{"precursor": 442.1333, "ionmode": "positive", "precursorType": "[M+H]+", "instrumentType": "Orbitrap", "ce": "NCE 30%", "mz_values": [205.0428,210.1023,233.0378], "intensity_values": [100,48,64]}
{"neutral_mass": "441.1259", "precursor_ion": "C24H20N5O2S+", "fragments": "233.0378 C11H9N2O2S+; 210.1023 C13H12N3+; 205.0428 C10H9N2OS+", "formula": "C24H19N5O2S", "rdbe": "18", "groups": "amide, benzene ring, pyridine, thiophene, imidazole", "smiles": "CC(C(=O)Nc1ccccc1-c1cn2ccccc2n1)n1nc(-c2cccs2)ccc1=O"}
